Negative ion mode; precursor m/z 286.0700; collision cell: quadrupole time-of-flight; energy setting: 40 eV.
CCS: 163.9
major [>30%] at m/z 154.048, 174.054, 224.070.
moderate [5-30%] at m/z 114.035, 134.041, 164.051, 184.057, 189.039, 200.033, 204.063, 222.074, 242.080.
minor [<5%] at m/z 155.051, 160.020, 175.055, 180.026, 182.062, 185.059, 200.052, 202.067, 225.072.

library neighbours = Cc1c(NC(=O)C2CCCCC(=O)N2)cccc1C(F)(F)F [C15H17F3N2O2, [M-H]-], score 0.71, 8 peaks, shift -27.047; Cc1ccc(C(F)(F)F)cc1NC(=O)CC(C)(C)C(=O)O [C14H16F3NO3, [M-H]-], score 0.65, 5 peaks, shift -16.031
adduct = [M-H]-
formula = C13H12F3NO3
fragments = 224.070 C12H9F3N-; 174.054 C8H7F3N-; 154.048 C8H6F2N-
rdbe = 7
groups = carboxylic acid, amide, benzene ring, trifluoromethyl
smiles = Cc1c(NC(=O)C2CC2C(=O)O)cccc1C(F)(F)F
